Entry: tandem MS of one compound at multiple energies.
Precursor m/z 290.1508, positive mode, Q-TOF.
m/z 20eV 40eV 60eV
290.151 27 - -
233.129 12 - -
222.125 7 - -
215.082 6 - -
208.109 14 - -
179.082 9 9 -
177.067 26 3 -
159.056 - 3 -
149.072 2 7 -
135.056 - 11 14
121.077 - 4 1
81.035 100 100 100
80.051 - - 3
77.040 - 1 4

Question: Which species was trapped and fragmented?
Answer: [M+H]+
Question: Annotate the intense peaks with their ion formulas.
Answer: 208.109 C10H14N3O2+, 177.067 C9H9N2O2+, 135.056 C7H7N2O+, 81.035 C5H5O+
Question: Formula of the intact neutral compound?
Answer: C15H19N3O3
Question: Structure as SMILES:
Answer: CC1Cc2c(C(=O)N(C)Cc3ccoc3)n[nH]c2C(C)O1
